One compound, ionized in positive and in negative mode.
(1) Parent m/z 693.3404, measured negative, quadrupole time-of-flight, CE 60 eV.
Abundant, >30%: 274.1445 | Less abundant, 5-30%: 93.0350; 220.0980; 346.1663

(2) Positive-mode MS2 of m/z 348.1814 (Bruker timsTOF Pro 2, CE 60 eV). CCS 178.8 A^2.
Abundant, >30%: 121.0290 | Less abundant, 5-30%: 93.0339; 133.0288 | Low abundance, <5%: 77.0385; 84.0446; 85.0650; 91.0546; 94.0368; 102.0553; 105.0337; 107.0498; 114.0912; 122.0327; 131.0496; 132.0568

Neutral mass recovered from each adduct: 347.1738 from 693.3404 as [2M-H]-; 347.1741 from 348.1814 as [M+H]+.
1. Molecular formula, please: C19H25NO5
2. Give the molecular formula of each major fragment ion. from the [2M-H]- precursor, 346.1663 C19H24NO5-; 274.1445 C16H20NO3-; 220.0980 C12H14NO3-; 93.0350 C6H5O-
3. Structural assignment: C1(N(CCC(=O)O)C(=O)c2ccccc2OCC2CC2)CCOCC1
4. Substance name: 3-{1-[2-(cyclopropylmethoxy)phenyl]-N-(oxan-4-yl)formamido}propanoic acid
